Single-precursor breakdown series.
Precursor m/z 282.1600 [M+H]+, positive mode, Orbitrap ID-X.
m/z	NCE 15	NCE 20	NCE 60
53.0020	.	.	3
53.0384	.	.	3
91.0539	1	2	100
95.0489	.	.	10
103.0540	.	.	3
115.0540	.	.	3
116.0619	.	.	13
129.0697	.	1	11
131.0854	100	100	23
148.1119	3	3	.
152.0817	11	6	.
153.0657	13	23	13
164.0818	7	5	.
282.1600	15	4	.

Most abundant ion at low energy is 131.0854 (C10H11+); at high energy it is 91.0539 (C7H7+).
Q: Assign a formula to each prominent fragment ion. 152.0817 C7H10N3O+; 131.0854 C10H11+; 129.0697 C10H9+; 116.0619 C9H8+; 91.0539 C7H7+. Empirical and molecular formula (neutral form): C17H19N3O. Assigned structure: O=C(NC(c1ccccc1)C1CC1)c1cc(C2CC2)[nH]n1.
